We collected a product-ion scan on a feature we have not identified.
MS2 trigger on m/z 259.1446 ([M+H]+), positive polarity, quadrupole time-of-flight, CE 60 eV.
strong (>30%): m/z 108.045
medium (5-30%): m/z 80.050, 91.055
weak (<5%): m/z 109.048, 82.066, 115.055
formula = C15H18N2O2
smiles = Cc1[nH]ccc1C(=O)NC(CO)Cc1ccccc1
